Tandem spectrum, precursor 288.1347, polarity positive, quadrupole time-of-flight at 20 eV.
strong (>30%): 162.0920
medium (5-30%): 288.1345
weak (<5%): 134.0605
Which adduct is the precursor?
[M+H]+
Possible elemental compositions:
C15H17N3O3 (+1.5 ppm), C10H18ClN7O (+4.5 ppm), C7H22ClN7OS (-7.3 ppm); 28 CHNOPSFCl formulas within 10 ppm
Formula:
C15H17N3O3
Q: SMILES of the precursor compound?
Cc1cc(C(=O)NC2CCCOC2c2ccncc2)no1
